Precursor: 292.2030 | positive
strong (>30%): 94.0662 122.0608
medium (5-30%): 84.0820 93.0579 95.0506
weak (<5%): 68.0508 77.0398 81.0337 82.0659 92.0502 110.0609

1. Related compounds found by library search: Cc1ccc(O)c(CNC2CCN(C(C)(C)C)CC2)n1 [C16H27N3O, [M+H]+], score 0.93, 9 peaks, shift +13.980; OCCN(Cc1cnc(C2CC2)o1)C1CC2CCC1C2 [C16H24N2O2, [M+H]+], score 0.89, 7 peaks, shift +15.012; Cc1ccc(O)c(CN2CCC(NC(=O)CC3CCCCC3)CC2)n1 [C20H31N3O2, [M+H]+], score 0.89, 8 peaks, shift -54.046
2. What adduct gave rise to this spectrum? [M+H]+
3. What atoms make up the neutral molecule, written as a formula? C16H25N3O2
4. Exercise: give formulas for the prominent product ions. 122.0608 C7H8NO+, 110.0609 C6H8NO+, 95.0506 C6H7O+, 94.0662 C6H8N+, 93.0579 C6H7N+, 84.0820 C5H10N+, 77.0398 C6H5+
5. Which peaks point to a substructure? 84.0820 = tetrahydropyridinium (piperidine type)
6. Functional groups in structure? amide; secondary amine; pyridine; piperidine
7. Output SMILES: Cc1ccc(O)c(CNC2CCN(C(=O)C(C)C)CC2)n1
8. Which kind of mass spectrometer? Bruker timsTOF Pro 2
9. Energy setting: 60 eV
